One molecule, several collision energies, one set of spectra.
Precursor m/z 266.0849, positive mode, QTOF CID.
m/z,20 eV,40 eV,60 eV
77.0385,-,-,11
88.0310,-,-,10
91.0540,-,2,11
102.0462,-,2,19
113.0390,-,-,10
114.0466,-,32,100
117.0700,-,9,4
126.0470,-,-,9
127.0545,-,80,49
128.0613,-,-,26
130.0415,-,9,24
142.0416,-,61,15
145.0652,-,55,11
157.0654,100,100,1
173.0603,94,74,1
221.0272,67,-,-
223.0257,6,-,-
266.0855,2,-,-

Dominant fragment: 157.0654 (C11H9O+) at low energy, 114.0466 (C9H6+) at high energy.
Question: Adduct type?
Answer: [M+H]+
Question: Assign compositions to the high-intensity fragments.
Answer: 221.0272 C11H9O3S+, 157.0654 C11H9O+, 145.0652 C10H9O+, 142.0416 C10H6O+, 128.0613 C10H8+, 127.0545 C10H7+, 114.0466 C9H6+, 77.0385 C6H5+
Question: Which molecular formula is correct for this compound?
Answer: C13H15NO3S
Question: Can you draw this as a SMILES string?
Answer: COc1ccc(S(=O)(=O)N(C)C)c2ccccc12
